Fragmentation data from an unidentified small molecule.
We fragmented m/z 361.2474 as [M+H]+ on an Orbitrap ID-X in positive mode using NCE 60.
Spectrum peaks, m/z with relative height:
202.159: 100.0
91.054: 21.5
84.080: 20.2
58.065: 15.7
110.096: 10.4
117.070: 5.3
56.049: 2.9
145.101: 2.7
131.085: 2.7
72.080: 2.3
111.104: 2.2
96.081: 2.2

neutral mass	360.2413
precursor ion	C21H33N2O3+
fragments	202.159 C14H20N+; 110.096 C7H12N+; 91.054 C7H7+; 84.080 C5H10N+; 58.065 C3H8N+
diagnostic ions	91.054 = benzyl/tropylium, 84.080 = tetrahydropyridinium (piperidine type), 72.080 = valine immonium
formula	C21H32N2O3
rdbe	7
groups	carboxylic acid; amide; tertiary amine; benzene ring; piperidine
smiles	CCC(C)C(NC(=O)C(C)N1CCC(Cc2ccccc2)CC1)C(=O)O
